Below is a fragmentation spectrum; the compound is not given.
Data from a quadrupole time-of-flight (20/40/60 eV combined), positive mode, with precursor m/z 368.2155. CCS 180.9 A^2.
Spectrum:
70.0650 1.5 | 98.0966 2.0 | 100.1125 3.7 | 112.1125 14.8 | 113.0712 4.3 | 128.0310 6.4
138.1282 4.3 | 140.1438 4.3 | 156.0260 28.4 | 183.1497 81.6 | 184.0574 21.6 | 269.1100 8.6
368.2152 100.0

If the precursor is [M+H]+, then M = 368.2155 - 1.0073 = 367.2082 Da.
Candidate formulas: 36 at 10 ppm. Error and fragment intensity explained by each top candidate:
C19H27F2N3O2 +3.0 ppm, 100%
C13H29N5O7 +4.2 ppm, 96%
C15H30FN3O6 -9.9 ppm, 92%
The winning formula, C19H27F2N3O2, shows a +3.0 ppm deviation and RDBE 7.
How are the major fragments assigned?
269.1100 C13H15F2N2O2+, loss of C6H13N
184.0574 C9H8F2NO+, loss of C10H20N2O
183.1497 C10H19N2O+, loss of C9H9F2NO
156.0260 C7H4F2NO+, loss of C12H24N2O
112.1125 C7H14N+, loss of C12H14F2N2O2
Structural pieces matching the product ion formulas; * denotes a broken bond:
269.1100 *CCCNC(=O)C(=O)N(CC)c1ccc(F)c(F)c1
184.0574 *C(=O)N(CC)c1ccc(F)c(F)c1
183.1497 *C(=O)NCCCN1CCC(C)CC1
156.0260 *C(=O)N(*)c1ccc(F)c(F)c1
The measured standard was N'-(3,4-difluorophenyl)-N'-ethyl-N-[3-(4-methylpiperidin-1-yl)propyl]ethanediamide (C19H27F2N3O2), SMILES CCN(C(=O)C(=O)NCCCN1CCC(C)CC1)c1ccc(F)c(F)c1.
